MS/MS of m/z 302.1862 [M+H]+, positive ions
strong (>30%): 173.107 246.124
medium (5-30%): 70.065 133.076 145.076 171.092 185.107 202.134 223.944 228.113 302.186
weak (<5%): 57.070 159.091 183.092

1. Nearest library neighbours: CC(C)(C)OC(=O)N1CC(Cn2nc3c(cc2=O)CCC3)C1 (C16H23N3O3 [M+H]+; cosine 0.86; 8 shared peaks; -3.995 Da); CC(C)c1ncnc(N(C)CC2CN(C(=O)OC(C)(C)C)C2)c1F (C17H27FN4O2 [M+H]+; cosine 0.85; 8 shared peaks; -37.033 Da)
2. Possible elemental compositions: C17H23N3O2 (-0.3 ppm), C9H25ClFN7O (-1.3 ppm), C14H27ClF3N (+1.7 ppm), C10H23N9S (-2.6 ppm), C12H23F4N3O (+4.0 ppm); 10 CHNOPSFCl formulas within 5 ppm
3. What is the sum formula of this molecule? C17H23N3O2
4. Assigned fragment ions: 246.124 C13H16N3O2+; 202.134 C12H16N3+; 173.107 C11H13N2+
5. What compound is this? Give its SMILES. Cn1c(C2CCN(C(=O)OC(C)(C)C)C2)nc2ccccc21
6. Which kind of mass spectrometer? Orbitrap ID-X
7. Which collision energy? NCE 15/20/60 merged
